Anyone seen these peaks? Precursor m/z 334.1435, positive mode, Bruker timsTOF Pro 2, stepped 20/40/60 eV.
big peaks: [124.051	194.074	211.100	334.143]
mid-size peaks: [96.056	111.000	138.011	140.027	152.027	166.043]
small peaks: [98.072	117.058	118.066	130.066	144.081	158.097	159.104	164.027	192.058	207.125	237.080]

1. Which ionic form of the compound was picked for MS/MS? [M+H]+
2. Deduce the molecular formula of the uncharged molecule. C16H20ClN5O
3. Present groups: aniline nitrogen; urea; benzene ring; piperidine; pyrazole; aryl chloride
4. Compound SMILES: Cn1ccc(NC(=O)NC2CCCN(c3ccccc3Cl)C2)n1
